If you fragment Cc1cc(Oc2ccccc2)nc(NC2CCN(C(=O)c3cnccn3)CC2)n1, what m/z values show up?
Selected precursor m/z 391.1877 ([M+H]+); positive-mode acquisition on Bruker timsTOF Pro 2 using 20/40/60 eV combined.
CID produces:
- s, >30%: 391.188; 79.029; 107.024
- m, 5-30%: 136.051; 202.098; 190.098; 308.114; 110.060
- w, <5%: 185.071; 84.044; 373.176; 214.098; 240.113; 81.045; 82.065
Ion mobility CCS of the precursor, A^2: 190.9
